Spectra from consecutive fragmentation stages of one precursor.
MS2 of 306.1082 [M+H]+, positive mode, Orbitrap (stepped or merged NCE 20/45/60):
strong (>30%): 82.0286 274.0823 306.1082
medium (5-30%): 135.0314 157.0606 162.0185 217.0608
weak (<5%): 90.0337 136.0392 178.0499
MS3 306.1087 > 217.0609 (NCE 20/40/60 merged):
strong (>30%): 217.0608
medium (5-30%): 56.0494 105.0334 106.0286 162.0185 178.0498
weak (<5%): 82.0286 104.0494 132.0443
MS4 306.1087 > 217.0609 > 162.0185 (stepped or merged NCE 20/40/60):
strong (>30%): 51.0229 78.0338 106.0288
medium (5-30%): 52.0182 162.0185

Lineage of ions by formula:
C14H16N3O5+ -(C3H7NO2)-> C11H9N2O3+ -(C3H5N)-> C8H4NO3+
Question: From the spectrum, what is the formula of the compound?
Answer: C14H15N3O5
Question: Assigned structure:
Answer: COC(=O)Nc1cccc(Oc2cc(=O)n(C)c(=O)n2C)c1
